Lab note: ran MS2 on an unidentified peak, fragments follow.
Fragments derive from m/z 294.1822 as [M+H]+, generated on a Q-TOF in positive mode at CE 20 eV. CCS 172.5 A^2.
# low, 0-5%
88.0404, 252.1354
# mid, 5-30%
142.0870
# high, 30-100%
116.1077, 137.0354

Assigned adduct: [M+H]+. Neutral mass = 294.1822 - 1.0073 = 293.1749 Da.
We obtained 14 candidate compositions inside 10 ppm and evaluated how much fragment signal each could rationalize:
C12H24FN3O4 -0.5 ppm, 53%
C13H28NO4P -2.3 ppm, 53%
C15H23N3O3 +3.3 ppm, 99%
C9H24N7O2P +6.9 ppm, 53%
Given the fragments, C15H23N3O3 is the most plausible formula (+3.3 ppm; RDBE 6).
Diagnostic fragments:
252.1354 C12H18N3O3+, loss of propene (C3H6)
142.0870 C7H12NO2+, loss of C8H12N2O
137.0354 C6H5N2O2+, loss of C9H19NO
116.1077 C6H14NO+, loss of C9H10N2O2
The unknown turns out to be 3-ethyl-N-[2-(propan-2-yloxy)pyridin-3-yl]morpholine-4-carboxamide; its formula is C15H23N3O3 and its SMILES is CCC1COCCN1C(=O)Nc1cccnc1OC(C)C.
Any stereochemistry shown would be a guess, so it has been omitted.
